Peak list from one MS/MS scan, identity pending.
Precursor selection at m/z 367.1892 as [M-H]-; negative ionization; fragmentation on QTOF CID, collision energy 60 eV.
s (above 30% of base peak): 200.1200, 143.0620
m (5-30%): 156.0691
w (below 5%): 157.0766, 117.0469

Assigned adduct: [M-H]-. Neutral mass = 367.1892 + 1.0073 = 368.1965 Da.
Elemental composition C19H24N6O2 (+1.1 ppm, RDBE 11), picked from 55 formulas within 10 ppm.
Identify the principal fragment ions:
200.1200 C12H14N3-, loss of C7H9N3O2
157.0766 C10H9N2-, loss of C9H14N4O2
156.0691 C10H8N2-, loss of C9H15N4O2
143.0620 C9H7N2-, loss of C10H16N4O2
Assign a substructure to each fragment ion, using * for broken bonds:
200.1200 *N1CCC(c2c[nH]c3ncccc23)CC1
Record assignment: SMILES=COCCn1cc(NC(=O)N2CCC(c3c[nH]c4ncccc34)CC2)cn1; formula=C19H24N6O2
